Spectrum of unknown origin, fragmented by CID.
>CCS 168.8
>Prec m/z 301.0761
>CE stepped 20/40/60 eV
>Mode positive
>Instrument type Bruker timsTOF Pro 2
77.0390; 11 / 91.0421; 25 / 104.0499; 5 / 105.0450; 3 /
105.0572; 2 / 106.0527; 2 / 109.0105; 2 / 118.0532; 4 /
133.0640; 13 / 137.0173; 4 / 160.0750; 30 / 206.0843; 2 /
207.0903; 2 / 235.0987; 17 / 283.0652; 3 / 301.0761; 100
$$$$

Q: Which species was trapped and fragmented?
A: [M+H]+
Q: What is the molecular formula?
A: C14H12N4O2S
Q: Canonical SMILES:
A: O=S(=O)(Nc1ncn(-c2ccccc2)n1)c1ccccc1
